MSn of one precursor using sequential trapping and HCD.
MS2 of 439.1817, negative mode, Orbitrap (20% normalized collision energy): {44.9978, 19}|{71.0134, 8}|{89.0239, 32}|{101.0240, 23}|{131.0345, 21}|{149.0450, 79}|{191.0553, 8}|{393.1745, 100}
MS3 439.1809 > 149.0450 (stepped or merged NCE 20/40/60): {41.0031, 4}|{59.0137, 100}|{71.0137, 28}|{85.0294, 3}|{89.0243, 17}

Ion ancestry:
C18H31O12- -(C13H22O7)-> C5H9O5-
Q: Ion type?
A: [M+HCOO]-
Q: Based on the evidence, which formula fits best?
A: C17H30O10
Q: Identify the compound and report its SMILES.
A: CCC=CCCOC1OC(COC2OCC(O)C(O)C2O)C(O)C(O)C1O
Q: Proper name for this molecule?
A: (Z)-3-Hexenylvicianoside
